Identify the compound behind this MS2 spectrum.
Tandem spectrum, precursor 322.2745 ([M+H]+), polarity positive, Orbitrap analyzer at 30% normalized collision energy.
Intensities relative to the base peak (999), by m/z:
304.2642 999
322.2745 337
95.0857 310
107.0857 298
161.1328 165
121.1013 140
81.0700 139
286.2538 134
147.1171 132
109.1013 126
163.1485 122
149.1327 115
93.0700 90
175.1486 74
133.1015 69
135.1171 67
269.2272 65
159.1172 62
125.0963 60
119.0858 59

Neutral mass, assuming [M+H]+: 322.2745 - 1.0073 = 321.2672 Da.
Searched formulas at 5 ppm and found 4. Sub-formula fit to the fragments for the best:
C13H35N7S -0.8 ppm, 0%
C20H35NO2 +1.4 ppm, 92%
C15H36ClN5 +4.0 ppm, 0%
Second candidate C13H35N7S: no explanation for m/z 304.2642. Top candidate C20H35NO2: C20H34NO+.
Fragment-based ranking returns C20H35NO2; error = +1.4 ppm, RDBE = 4.
Top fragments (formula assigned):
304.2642 C20H34NO+, loss of water (H2O)
161.1328 C12H17+, loss of C8H19NO2
121.1013 C9H13+, loss of C11H23NO2
107.0857 C8H11+, loss of C12H25NO2
95.0857 C7H11+, loss of C13H25NO2
Which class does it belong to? Organic oxygen compounds / Organooxygen compounds
Identified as rosiptor (C20H35NO2); SMILES: C=C1CCC2C(CN)C(C3(C)CCC(O)CC3CO)CCC12C
